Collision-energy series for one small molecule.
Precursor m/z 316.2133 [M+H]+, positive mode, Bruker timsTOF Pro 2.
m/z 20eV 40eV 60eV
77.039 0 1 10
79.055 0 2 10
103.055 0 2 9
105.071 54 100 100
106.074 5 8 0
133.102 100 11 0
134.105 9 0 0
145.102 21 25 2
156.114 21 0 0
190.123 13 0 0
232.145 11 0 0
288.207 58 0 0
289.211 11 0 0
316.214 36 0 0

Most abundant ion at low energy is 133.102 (C10H13+); at high energy it is 105.071 (C8H9+).
Q: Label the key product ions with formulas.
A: 190.123 C12H16NO+; 133.102 C10H13+; 105.071 C8H9+; 79.055 C6H7+
Q: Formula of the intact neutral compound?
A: C17H25N5O
Q: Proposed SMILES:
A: Cc1ccccc1CC(C)NC(=O)Cn1nnnc1C(C)(C)C
